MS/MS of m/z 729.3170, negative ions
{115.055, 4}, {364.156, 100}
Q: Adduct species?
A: [2M-H]-
Q: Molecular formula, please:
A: C22H23NO4
Q: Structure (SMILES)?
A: COc1cc(C(=O)O)ccc1CCNC(=O)C1CC12CCc1ccccc12
Q: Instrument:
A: Bruker timsTOF Pro 2
Q: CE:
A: 40 eV
Q: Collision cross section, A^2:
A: 262.1
